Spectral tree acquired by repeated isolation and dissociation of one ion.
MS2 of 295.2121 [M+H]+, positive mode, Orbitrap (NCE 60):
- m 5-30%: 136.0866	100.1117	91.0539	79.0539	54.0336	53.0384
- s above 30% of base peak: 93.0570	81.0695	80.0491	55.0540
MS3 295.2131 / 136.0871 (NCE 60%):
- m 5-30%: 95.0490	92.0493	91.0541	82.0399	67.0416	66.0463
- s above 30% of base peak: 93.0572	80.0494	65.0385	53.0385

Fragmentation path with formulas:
C15H27N4O2+, minus C8H17NO2 gives C7H10N3+
- Neutral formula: C15H26N4O2
- Translate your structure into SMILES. CCC(CC)(CNC(=O)C1(Cc2cn[nH]n2)CCC1)OC
